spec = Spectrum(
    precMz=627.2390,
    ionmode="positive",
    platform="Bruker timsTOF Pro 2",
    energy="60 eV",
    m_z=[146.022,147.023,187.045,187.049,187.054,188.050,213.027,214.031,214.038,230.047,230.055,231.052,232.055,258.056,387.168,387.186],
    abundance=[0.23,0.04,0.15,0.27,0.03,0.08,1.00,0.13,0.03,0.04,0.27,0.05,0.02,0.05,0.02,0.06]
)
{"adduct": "[2M+H]+", "formula": "C13H14F3N5O", "smiles": "CC(C)(C)NC(=O)c1cn(-c2ccc(C(F)(F)F)cn2)nn1"}
